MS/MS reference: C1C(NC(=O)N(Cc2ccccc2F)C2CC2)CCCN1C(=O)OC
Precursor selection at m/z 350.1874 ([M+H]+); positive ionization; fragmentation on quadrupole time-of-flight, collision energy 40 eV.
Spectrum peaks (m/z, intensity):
# dominant, > 30 %
109.0456 [C7H6F+]
# intermediate, 5–30 %
166.1036 [C10H13FN+],153.0669
# minor, ≤ 5 %
318.1617 [C17H21FN3O2+],142.0870 [C7H12NO2+],83.0298
Ion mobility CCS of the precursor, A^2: 175.3
